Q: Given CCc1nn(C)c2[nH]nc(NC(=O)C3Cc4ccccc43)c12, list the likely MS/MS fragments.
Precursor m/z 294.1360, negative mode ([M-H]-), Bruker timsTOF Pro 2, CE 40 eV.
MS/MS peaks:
Mass	norm. int.	label
79.0307	100
144.0453	85	C9H6NO-
134.0609	69	C8H8NO-
149.0835	46	C7H9N4-
64.0075	23
119.0362	13	C5H3N4-
147.0665	7	C7H7N4-
120.0566	4	C6H6N3-
116.0496	3	C8H6N-
126.0345	3	C9H4N-
117.0350	2	C8H5O-
